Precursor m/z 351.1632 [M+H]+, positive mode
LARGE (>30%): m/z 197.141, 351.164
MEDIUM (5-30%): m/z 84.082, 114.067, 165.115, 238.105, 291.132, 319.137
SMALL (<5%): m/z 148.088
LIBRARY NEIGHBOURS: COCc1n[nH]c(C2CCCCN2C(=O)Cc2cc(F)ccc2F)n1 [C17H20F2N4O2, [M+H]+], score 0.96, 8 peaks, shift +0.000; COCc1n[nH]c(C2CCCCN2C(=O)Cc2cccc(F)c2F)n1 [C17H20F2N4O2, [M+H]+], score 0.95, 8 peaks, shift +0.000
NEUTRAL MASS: 350.1554
FORMULA: C17H20F2N4O2
NEUTRAL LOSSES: CH4O (methanol) to 319.137
DIAGNOSTIC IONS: 84.082 = tetrahydropyridinium (piperidine type)
SMILES: COCc1n[nH]c(C2CCCCN2C(=O)Cc2ccc(F)cc2F)n1
NAME: 2-(2,4-difluorophenyl)-1-{2-[3-(methoxymethyl)-1H-1,2,4-triazol-5-yl]piperidin-1-yl}ethan-1-one
INSTRUMENT: Bruker timsTOF Pro 2
COLLISION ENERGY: 20 eV
CCS: 179.4
